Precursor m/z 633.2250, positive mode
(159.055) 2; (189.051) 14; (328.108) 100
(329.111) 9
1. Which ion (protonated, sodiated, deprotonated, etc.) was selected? [2M+Na]+
2. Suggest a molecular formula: C15H16FN3O3
3. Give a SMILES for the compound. O=C(COc1ccccc1F)NC1CCOC1c1ccn[nH]1
4. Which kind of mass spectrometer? Bruker timsTOF Pro 2
5. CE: 60 eV
6. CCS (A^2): 251.5
